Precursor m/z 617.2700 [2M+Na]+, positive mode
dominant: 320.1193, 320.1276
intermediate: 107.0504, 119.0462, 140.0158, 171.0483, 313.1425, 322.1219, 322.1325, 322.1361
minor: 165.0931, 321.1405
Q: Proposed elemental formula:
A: C15H23NO3S
Q: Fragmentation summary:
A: 171.0483 C8H11O2S+, 140.0158 C6H6NOS+, 107.0504 C7H7O+
Q: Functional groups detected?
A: sulfonamide; benzene ring; piperidine
Q: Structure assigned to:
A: 1-(4-methyl-2-propoxybenzenesulfonyl)piperidine
Q: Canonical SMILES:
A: c1(C)ccc(S(=O)(=O)N2CCCCC2)c(OCCC)c1
Q: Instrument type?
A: Bruker timsTOF Pro 2
Q: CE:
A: 60 eV
Q: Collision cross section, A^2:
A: 262.1
